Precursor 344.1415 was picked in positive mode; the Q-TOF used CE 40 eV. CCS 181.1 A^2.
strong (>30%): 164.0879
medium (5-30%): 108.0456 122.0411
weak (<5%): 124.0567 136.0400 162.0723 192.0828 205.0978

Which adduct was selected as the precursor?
[M+H]+
What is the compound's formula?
C18H18FN3O3
Connectivity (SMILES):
COc1ccnc(C(=O)NC2CCCN(c3ccccc3F)C2=O)c1
